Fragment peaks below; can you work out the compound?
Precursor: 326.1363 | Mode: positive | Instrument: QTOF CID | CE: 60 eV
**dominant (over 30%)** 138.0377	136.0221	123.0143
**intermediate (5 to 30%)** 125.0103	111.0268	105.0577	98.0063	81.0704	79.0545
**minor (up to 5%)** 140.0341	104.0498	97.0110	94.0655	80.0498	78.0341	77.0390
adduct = [M+H]+
neutral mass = 325.1283
precursor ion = C15H24N3OS2+
fragments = 138.0377 C7H8NS+; 136.0221 C7H6NS+; 123.0143 C6H5NS+; 111.0268 C6H7S+; 105.0577 C7H7N+; 98.0063 C4H4NS+; 81.0704 C6H9+; 79.0545 C6H7+
formula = C15H23N3OS2
rdbe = 6
groups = urea, thioether, thiazole
smiles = CSC1CCCCC1NC(=O)NC(c1nccs1)C1CC1
